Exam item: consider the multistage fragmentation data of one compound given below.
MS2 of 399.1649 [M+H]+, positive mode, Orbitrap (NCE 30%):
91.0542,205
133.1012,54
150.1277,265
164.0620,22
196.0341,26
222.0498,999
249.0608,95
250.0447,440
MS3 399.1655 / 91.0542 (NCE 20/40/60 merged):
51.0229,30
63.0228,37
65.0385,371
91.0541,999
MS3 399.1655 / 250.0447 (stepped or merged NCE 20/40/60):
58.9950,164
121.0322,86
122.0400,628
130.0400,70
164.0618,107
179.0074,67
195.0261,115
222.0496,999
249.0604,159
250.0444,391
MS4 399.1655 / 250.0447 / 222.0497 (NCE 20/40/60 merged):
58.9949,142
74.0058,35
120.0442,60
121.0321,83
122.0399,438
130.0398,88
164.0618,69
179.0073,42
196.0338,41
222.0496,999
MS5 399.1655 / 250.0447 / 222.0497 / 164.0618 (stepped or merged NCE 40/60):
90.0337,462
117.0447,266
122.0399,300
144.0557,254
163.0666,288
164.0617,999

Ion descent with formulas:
C21H24FN4OS+, minus C14H17FN4OS gives C7H7+
C21H24FN4OS+, minus C10H15N gives C11H9FN3OS+, minus CO gives C10H9FN3S+, minus C2H2S gives C8H7FN3+
Formula: C21H23FN4OS
Smiles: CC(CCc1ccccc1)NC(=O)C(C)Sc1n[nH]c(-c2ccccc2F)n1
